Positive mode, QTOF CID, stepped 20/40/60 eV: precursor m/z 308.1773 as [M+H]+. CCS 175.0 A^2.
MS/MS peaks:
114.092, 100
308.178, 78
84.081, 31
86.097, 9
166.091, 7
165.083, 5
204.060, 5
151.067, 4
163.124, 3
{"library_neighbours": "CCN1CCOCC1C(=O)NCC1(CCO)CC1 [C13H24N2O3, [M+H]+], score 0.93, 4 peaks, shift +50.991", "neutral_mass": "307.1696", "formula": "C16H22FN3O2", "precursor_ion": "C16H23FN3O2+", "name": "1-(4-ethylmorpholine-2-carbonyl)-6-fluoro-4-methyl-1,2,3,4-tetrahydroquinoxaline", "smiles": "c1cc2c(cc1F)N(C)CCN2C(=O)C1CN(CC)CCO1"}
